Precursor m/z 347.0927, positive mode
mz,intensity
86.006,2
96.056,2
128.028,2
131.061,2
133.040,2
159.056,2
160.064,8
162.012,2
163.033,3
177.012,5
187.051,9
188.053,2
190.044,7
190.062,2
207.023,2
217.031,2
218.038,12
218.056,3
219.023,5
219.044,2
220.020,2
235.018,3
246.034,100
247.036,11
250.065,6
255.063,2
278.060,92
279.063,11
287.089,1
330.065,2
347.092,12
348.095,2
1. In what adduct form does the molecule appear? [M+H]+
2. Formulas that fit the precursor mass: C14H14N6O3S (+1.8 ppm), C11H18ClF3N4OS (+3.6 ppm), C19H16F2O2S (+4.4 ppm), C16H12F2N4O3 (-6.7 ppm), C15H15N4O4P (+6.7 ppm); 107 CHNOPSFCl formulas within 10 ppm
3. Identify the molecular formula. C14H14N6O3S
4. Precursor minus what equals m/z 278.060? C2H3N3
5. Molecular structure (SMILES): COC(=O)c1cc(C)nc2nc(SCCn3cncn3)[nH]c(=O)c12
6. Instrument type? Bruker timsTOF Pro 2
7. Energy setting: 20/40/60 eV combined
8. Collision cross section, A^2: 174.7
